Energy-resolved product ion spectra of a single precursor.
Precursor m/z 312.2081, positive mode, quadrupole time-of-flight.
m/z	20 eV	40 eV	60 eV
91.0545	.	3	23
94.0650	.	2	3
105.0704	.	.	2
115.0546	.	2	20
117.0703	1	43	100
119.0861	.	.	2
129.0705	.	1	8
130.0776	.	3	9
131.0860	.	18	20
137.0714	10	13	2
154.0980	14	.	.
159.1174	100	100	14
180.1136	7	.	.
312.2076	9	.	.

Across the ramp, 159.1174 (C12H15+) is the base peak at the low end and 117.0703 (C9H9+) at the high end.
Fragmented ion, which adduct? [M+H]+
Fragment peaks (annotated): 159.1174 C12H15+, 154.0980 C7H12N3O+, 137.0714 C7H9N2O+, 131.0860 C10H11+, 117.0703 C9H9+, 115.0546 C9H7+, 91.0545 C7H7+
Proposed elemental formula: C19H25N3O
SMILES: CC(NC(=O)N1CCC(C#N)CC1)c1ccc2c(c1)CCCC2
